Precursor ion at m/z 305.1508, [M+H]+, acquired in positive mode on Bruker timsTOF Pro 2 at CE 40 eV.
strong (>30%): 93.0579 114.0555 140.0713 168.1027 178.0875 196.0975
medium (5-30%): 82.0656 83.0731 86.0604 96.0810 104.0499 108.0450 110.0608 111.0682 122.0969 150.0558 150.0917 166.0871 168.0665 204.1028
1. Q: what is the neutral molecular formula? C16H20N2O4
2. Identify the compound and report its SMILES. O=C(Nc1ccccc1O)C1CCN(C2CCOC2=O)CC1
